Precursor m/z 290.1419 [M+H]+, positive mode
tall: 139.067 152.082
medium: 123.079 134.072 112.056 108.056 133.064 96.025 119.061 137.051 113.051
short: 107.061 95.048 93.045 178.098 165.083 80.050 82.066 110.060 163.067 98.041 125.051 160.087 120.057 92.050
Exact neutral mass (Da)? 289.1339. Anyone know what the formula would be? C14H16FN5O. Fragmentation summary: 152.082 C7H10N3O+; 139.067 C7H8FN2+; 134.072 C7H8N3+. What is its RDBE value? 9. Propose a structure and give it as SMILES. OCc1ccnc(N2CCN(c3ncccc3F)CC2)n1. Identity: {2-[4-(3-fluoropyridin-2-yl)piperazin-1-yl]pyrimidin-4-yl}methanol. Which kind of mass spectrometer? Bruker timsTOF Pro 2. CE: 40 eV. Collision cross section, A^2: 166.5.
